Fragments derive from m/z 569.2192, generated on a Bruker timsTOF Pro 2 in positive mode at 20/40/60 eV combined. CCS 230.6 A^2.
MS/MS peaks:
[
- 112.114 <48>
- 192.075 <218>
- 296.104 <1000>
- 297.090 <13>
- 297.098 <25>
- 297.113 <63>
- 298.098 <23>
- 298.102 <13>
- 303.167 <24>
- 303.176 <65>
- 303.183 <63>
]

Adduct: [2M+Na]+
Neutral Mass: 273.1147
Formula: C11H19N3O3S
Fragments: 296.104 C11H19N3NaO3S+
Smiles: CCn1cc(S(=O)(=O)NC2CC(C)(O)C2)nc1C
